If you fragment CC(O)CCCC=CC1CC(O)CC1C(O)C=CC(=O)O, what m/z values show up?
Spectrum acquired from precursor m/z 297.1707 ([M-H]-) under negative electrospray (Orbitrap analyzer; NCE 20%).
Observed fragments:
+++ [over 30%]	297.169
++ [5 to 30%]	83.050 / 179.144 / 235.170
+ [up to 5%]	113.061 / 139.076
